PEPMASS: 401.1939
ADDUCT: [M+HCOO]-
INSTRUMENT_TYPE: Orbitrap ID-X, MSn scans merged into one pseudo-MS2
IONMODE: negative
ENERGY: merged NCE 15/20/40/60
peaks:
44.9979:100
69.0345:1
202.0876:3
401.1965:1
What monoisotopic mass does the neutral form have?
356.1961
Formulas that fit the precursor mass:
C18H24N6O2 (-1.1 ppm), C12H30Cl2N8 (-3.8 ppm), C17H28F4O3 (-4.9 ppm); 25 CHNOPSFCl formulas within 5 ppm
Give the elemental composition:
C18H24N6O2
Annotated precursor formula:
C19H25N6O4-
Common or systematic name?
3-{N-benzyl-1-[1-(piperidin-4-yl)-1H-1,2,3-triazol-4-yl]formamido}propanamide
Give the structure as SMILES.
NC(=O)CCN(Cc1ccccc1)C(=O)c1cn(C2CCNCC2)nn1
